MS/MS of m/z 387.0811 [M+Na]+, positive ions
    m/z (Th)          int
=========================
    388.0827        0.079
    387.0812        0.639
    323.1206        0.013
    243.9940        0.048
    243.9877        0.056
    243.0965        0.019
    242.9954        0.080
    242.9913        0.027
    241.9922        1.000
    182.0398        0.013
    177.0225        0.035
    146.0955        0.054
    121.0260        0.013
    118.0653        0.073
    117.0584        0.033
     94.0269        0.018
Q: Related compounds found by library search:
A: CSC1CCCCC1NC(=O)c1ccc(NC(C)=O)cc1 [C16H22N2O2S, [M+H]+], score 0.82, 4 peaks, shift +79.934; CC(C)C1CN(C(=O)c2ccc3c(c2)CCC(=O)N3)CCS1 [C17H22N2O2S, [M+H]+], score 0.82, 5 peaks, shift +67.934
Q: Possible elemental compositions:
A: C11H19F3N2O6S (+0.8 ppm), C25H16OS (-0.8 ppm), C17H20N2O3S2 (+0.9 ppm), C10H9F5N10 (-3.6 ppm), C14H22Cl2N4OS (+7.5 ppm); 136 CHNOPSFCl formulas within 10 ppm
Q: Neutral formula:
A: C17H20N2O3S2
Q: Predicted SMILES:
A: C(C)c1cccc2c1N(S(=O)(=O)c1ccc(CNC(C)=O)s1)CC2
Q: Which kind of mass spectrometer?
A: Bruker timsTOF Pro 2
Q: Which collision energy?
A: 20/40/60 eV combined
Q: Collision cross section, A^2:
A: 183.2
